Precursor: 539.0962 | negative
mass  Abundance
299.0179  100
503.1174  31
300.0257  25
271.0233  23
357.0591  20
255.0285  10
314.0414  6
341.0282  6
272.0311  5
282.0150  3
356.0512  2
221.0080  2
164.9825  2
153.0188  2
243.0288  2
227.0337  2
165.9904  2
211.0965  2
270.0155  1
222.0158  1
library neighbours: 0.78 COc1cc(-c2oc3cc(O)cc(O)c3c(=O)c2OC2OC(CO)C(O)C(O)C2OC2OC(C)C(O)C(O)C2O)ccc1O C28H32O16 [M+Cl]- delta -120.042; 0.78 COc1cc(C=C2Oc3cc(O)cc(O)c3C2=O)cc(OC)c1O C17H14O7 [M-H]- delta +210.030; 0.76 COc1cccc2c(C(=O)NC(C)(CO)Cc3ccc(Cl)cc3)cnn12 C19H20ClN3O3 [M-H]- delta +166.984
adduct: [M+Cl]-
formula: C24H24O12
fragments: 503.1174 C24H23O12-
class: Phenylpropanoids and polyketides > Flavonoids > Flavonoid glycosides
smiles: COc1cc(O)c2c(=O)c(OC3OC(C)C(O)C(O)C3O)c(-c3ccc(O)cc3)oc2c1OC(C)=O
instrument: Orbitrap ID-X
collision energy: NCE 15/20/60 merged
